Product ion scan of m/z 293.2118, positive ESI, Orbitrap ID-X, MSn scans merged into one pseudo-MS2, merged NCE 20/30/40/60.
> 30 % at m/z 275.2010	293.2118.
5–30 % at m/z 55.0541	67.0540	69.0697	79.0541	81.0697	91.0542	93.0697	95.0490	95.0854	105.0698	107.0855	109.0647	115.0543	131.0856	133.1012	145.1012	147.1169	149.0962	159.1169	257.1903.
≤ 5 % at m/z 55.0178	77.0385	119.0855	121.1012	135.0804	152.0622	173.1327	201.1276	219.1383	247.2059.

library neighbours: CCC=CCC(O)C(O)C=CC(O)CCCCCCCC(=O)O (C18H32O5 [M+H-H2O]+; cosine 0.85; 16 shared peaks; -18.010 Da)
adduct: [M+H]+
formula: C18H28O3
